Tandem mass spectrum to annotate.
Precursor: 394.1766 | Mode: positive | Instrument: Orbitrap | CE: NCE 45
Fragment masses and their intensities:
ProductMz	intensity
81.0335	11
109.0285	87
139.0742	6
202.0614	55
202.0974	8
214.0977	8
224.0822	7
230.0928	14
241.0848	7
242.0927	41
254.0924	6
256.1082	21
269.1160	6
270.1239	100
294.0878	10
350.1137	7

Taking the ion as [M+H]+, the neutral mass is 394.1766 - 1.0073 = 393.1693 Da.
Within 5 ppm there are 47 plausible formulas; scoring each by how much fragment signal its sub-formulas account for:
C15H23N9O2S -0.6 ppm, 100%
C13H25FN7O4P +0.9 ppm, 98%
C22H23N3O4 +1.2 ppm, 100%
Rather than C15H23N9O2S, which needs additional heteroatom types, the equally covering C22H23N3O4 is selected (+1.2 ppm, RDBE 13).
Candidate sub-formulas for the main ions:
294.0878 C16H12N3O3+, loss of C6H12O
256.1082 C14H14N3O2+, loss of C8H10O2
242.0927 C13H12N3O2+, loss of C9H12O2
230.0928 C12H12N3O2+, loss of C10H12O2
214.0977 C12H12N3O+, loss of C10H12O3
202.0974 C11H12N3O+, loss of C11H12O3
202.0614 C10H8N3O2+, loss of C12H16O2
109.0285 C6H5O2+, loss of C16H19N3O2
81.0335 C5H5O+, loss of C17H19N3O3
Substructures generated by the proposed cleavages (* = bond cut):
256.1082 *c1cnc(N)nc1-c1ccc(OCC(=C)C)cc1O
242.0927 *C(=C)COc1ccc(-c2nc(N)ncc2*)c(O)c1
230.0928 *c1nc(N)ncc1Oc1ccccc1OCC
Conclusion: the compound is C=C(C)COc1ccc(-c2nc(N)ncc2Oc2ccccc2OCC)c(O)c1, formula C22H23N3O4.
Predicted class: Organoheterocyclic compounds > Diazines > Pyrimidines and pyrimidine derivatives
